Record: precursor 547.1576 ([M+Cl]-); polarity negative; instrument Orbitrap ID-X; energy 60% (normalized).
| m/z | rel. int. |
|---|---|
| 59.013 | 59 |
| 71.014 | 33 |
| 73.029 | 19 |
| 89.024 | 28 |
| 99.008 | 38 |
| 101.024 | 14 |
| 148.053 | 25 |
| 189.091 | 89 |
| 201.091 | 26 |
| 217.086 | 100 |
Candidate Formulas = C19H32ClF2N6O4P (+0.5 ppm), C13H34ClFN10O4S2 (+0.7 ppm), C24H32O12 (-2.3 ppm); 207 CHNOPSFCl formulas within 5 ppm
Formula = C24H32O12
Precursor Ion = C24H32ClO12-
Fragments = 217.086 C13H13O3-, 189.091 C12H13O2-, 59.013 C2H3O2-
Diagnostic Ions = 59.013 = acetate or sugar cross-ring ion
Class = Carbohydrates and carbohydrate conjugates
Groups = ketone; alcohol; glycoside; benzene ring
Smiles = C=C(COC1OC(COC2OCC(O)(CO)C2O)C(O)C(O)C1O)C1Cc2cc(C(C)=O)ccc2O1
